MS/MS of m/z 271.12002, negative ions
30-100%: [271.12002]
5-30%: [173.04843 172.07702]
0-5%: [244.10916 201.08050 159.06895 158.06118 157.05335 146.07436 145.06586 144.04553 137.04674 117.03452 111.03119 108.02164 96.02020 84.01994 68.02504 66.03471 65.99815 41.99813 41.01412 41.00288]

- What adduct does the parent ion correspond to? [M-H]-
- exact_mass_neutral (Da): 272.1273
- Give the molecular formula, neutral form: C14H16N4O2
- Interpret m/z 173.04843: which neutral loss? C4H8N3
- Detected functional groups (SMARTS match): amide; methoxy; benzene ring; pyrrolidine
- Identify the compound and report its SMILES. COc1ccc(C2CCN(C(=O)c3cn[nH]n3)C2)cc1
- Exam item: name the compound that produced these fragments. 4-[3-(4-methoxyphenyl)pyrrolidine-1-carbonyl]-1H-1,2,3-triazole
- MS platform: Orbitrap ID-X
- CE: NCE 20/45/60 merged
